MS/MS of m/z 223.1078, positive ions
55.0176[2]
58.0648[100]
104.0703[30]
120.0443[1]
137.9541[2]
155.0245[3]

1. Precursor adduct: [M+H]+
2. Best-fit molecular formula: C11H14N2O3
3. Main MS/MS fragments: 104.0703 C4H10NO2+, 58.0648 C3H8N+
4. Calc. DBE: 6
5. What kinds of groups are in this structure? carboxylic acid; urea; benzene ring
6. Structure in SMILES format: CC(C)(NC(=O)Nc1ccccc1)C(=O)O
7. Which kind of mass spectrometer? Orbitrap ID-X
8. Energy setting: NCE 30
